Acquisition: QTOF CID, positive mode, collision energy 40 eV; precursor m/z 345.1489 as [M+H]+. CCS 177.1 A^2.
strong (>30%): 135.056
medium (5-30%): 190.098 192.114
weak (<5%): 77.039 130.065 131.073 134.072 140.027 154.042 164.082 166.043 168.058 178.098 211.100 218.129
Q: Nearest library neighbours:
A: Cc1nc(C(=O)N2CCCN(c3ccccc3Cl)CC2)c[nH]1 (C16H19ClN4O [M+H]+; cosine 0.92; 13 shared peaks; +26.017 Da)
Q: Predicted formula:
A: C18H21ClN4O
Q: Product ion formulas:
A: 192.114 C10H14N3O+, 190.098 C10H12N3O+, 135.056 C7H7N2O+
Q: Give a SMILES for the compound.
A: O=C(c1n[nH]c2c1CCC2)N1CCCN(c2ccccc2Cl)CC1
